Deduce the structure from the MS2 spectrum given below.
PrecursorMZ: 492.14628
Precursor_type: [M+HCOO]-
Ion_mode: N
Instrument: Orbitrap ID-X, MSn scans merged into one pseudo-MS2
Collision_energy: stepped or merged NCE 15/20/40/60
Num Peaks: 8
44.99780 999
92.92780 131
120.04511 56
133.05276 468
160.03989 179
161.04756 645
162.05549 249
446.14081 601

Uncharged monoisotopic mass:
447.1480
Assign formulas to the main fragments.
446.14081 C23H26Cl2N3O2-, 162.05549 C9H8NO2-, 160.03989 C9H6NO2-, 120.04511 C7H6NO-
Fragment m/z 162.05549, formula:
C9H8NO2-
Which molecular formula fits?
C23H27Cl2N3O2
Substructure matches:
lactam, tertiary amine, aniline nitrogen, benzene ring, piperazine, aryl chloride
Molecular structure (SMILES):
O=C1CCc2ccc(OCCCCN3CCN(c4cccc(Cl)c4Cl)CC3)cc2N1
Identity:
Aripiprazole
